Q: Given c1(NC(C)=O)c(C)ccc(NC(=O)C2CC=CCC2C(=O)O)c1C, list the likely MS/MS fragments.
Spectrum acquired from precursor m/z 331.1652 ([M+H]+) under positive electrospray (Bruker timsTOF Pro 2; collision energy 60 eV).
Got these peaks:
**big peaks (>30%)** 163.0868 [C9H11N2O+], 135.0931 [C8H11N2+], 122.0848, 120.0813 [C8H10N+], 77.0393 [C6H5+]
**mid-size peaks (5-30%)** 148.0637, 108.0813 [C7H10N+], 91.0552 [C7H7+]
Collision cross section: 181.5
